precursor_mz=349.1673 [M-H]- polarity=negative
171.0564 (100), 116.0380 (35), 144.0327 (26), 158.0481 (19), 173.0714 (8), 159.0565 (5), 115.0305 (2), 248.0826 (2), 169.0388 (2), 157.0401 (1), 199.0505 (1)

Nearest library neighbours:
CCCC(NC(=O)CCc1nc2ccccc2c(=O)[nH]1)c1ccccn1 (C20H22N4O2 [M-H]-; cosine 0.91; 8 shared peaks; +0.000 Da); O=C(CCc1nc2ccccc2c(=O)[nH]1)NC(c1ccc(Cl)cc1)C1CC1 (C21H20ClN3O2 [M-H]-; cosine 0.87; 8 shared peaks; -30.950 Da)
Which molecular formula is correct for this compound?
C20H22N4O2
Parent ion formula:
C20H21N4O2-
Compound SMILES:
CC(C)C(NC(=O)CCc1nc2ccccc2c(=O)[nH]1)c1ccccn1
Instrument:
Bruker timsTOF Pro 2
CE:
60 eV
Collision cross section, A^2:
184.8
